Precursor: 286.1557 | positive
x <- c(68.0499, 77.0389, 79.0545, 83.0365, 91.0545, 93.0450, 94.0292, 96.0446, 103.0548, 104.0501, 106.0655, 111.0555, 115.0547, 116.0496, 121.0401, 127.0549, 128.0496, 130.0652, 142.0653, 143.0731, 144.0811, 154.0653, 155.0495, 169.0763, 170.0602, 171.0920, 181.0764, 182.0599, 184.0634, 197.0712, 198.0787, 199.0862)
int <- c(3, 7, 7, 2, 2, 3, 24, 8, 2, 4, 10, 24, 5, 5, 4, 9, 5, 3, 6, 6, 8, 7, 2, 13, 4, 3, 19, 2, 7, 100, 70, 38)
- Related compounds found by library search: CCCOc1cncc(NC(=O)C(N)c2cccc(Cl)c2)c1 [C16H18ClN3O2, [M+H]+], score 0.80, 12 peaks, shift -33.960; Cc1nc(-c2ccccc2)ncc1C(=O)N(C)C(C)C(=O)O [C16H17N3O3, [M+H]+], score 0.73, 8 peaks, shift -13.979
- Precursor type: [M+H]+
- What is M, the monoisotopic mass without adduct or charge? 285.1477
- Which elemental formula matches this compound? C16H19N3O2
- What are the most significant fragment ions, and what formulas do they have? 199.0862 C12H11N2O+, 198.0787 C12H10N2O+, 197.0712 C12H9N2O+, 181.0764 C12H9N2+, 111.0555 C5H7N2O+, 106.0655 C7H8N+, 96.0446 C5H6NO+, 94.0292 C5H4NO+
- Proposed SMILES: CCCOc1cncc(NC(=O)C(N)c2ccccc2)c1
- Which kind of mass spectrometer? Bruker timsTOF Pro 2
- CE: 60 eV
- CCS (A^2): 177.1
